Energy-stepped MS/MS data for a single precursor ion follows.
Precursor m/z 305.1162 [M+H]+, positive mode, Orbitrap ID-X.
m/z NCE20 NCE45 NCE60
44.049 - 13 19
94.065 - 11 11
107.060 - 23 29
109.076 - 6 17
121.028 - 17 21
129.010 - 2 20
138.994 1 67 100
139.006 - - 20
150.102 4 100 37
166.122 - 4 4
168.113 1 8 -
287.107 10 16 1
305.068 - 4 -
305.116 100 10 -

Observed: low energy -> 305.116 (C15H18ClN4O+) base peak; high energy -> 138.994 (C7H4ClO+) base peak.
1. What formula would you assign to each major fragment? 287.107 C15H16ClN4+; 150.102 C8H12N3+; 138.994 C7H4ClO+; 109.076 C6H9N2+; 107.060 C6H7N2+; 94.065 C6H8N+; 44.049 C2H6N+
2. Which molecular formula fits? C15H17ClN4O
3. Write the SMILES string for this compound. Cc1cc(N(C)C)nc(CNC(=O)c2cccc(Cl)c2)n1
